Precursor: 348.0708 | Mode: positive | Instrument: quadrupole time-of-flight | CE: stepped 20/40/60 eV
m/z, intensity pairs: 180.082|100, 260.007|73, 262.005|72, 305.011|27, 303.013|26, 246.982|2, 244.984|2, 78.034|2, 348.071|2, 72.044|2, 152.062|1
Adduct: [M+H]+
Formula: C16H18BrN3O
Groups: urea, benzene ring, pyridine, aryl bromide
Smiles: CN(C)C(=O)NC(Cc1ccccn1)c1ccc(Br)cc1
